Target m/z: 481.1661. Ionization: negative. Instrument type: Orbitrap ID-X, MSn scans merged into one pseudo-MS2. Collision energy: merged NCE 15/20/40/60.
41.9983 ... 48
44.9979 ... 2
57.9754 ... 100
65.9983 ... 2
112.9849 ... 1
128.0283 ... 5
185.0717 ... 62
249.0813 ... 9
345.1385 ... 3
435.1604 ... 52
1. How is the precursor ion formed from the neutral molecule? [M+HCOO]-
2. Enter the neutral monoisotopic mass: 436.1681
3. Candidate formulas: C22H24N6O2S (-0.6 ppm), C13H26FN10O2PS (-0.8 ppm), C21H29Cl2F3N2 (+4.4 ppm), C27H21FN4O (-4.7 ppm), C14H31ClF2N6OS2 (+5.0 ppm); 108 CHNOPSFCl formulas within 5 ppm
4. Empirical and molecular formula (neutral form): C22H24N6O2S
5. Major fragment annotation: 435.1604 C22H23N6O2S-; 249.0813 C11H13N4OS-; 185.0717 C11H9N2O-; 41.9983 CNO-
6. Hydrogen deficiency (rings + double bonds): 14
7. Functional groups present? amide; benzene ring; indole; piperidine; pyrimidine
8. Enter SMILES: CC1CCCN(c2nn3c(C(=O)NCCc4c[nH]c5ccccc45)cc(=O)nc3s2)C1
